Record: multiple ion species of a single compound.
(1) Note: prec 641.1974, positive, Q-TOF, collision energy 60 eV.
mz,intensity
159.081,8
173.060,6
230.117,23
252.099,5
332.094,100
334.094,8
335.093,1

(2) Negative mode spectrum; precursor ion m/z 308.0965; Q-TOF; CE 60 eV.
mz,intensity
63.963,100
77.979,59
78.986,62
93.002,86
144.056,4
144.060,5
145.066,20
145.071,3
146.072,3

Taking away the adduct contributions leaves 309.1041 from 641.1974 as [2M+Na]+; 309.1038 from 308.0965 as [M-H]-.
What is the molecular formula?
C15H19NO4S
Fragment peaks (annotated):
from the [2M+Na]+ precursor, 332.094 C15H19NNaO4S+; 252.099 C14H15NNaO2+; 230.117 C14H16NO2+; 173.060 C11H9O2+
Inferred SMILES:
Cc1cc2cc(C(=O)NC(C)CS(C)(=O)=O)oc2cc1C
